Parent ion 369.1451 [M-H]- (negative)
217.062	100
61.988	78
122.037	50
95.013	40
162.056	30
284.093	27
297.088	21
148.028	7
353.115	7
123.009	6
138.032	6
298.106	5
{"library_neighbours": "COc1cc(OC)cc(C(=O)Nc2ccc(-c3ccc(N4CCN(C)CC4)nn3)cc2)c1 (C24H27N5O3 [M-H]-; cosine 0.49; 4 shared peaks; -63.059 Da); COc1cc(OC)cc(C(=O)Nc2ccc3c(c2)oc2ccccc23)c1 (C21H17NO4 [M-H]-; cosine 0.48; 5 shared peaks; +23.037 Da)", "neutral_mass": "370.1529", "formula": "C20H22N2O5", "rdbe": "11", "smiles": "COc1cc(OC)cc(C(=O)Nc2ccc(N3CCCC3=O)c(OC)c2)c1", "instrument": "Orbitrap ID-X", "collision_energy": "60% (normalized)"}
